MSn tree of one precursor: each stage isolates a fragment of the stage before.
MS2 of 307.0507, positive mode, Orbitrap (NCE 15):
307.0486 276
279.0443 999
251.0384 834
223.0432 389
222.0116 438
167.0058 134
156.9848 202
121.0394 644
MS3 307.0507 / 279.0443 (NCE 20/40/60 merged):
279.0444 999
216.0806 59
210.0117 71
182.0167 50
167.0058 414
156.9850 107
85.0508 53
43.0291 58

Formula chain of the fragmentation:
C12H9ClFN6O+, minus N2 gives C12H9ClFN4O+
1. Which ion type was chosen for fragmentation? [M+H]+
2. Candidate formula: C12H8ClFN6O
3. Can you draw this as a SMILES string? Nc1nnnn1N=Cc1ccc(-c2ccc(F)c(Cl)c2)o1
